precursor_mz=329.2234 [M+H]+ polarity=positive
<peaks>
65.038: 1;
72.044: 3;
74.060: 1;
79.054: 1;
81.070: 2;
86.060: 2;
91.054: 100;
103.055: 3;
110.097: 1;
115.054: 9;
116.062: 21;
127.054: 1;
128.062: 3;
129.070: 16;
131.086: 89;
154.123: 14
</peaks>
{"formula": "C20H28N2O2", "diagnostic_ions": "91.054 = benzyl/tropylium", "smiles": "O=C(CN1CCOC2CCCCC21)NC1CCCc2ccccc21", "name": "2-(octahydro-2H-1,4-benzoxazin-4-yl)-N-(1,2,3,4-tetrahydronaphthalen-1-yl)acetamide", "instrument": "Bruker timsTOF Pro 2", "collision_energy": "60 eV", "ccs": "185.4"}
